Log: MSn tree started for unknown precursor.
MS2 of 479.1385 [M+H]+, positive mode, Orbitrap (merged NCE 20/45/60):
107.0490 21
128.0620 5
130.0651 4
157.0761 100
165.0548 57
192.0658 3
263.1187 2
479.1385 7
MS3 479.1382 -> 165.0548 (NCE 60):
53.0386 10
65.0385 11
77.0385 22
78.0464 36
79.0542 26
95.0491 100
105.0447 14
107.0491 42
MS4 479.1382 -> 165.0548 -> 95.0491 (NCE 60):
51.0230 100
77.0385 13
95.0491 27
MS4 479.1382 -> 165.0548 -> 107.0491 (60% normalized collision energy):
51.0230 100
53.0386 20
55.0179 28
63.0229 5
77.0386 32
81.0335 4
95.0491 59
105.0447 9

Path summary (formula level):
C24H23N4O5S+ -(C15H14N4O2S)-> C9H9O3+ -(C3H2O2)-> C6H7O+
C24H23N4O5S+ -(C15H14N4O2S)-> C9H9O3+ -(C2H2O2)-> C7H7O+
1. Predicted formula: C24H22N4O5S
2. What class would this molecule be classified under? Azoles / Pyrazoles
3. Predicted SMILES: c1(CN(Cc2cccc(OCC(=O)O)c2)S(=O)(=O)c2cccnc2)ccc(-n2cccn2)cc1
4. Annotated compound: Taprenepag
